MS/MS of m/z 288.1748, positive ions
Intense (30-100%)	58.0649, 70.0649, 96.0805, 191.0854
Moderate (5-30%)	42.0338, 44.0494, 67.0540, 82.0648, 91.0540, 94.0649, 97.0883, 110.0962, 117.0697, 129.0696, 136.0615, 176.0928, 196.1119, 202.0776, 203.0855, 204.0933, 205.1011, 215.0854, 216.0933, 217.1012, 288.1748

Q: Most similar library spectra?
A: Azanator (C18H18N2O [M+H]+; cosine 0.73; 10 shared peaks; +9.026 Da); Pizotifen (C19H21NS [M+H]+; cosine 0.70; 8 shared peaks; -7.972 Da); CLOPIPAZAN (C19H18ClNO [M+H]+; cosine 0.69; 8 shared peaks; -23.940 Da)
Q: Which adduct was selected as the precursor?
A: [M+H]+
Q: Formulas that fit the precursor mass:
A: C21H21N (+0.4 ppm), C18H22FNO (-3.5 ppm), C10H24ClF2N5 (-4.5 ppm); 7 CHNOPSFCl formulas within 5 ppm
Q: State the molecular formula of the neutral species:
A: C21H21N
Q: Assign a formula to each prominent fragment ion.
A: 217.1012 C17H13+; 191.0854 C15H11+; 97.0883 C6H11N+; 96.0805 C6H10N+; 82.0648 C5H8N+; 70.0649 C4H8N+; 58.0649 C3H8N+; 44.0494 C2H6N+
Q: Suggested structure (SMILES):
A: CN1CCC(=C2c3ccccc3C=Cc3ccccc32)CC1
Q: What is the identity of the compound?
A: Cyproheptadine
Q: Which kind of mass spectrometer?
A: Orbitrap ID-X
Q: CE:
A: 45% (normalized)
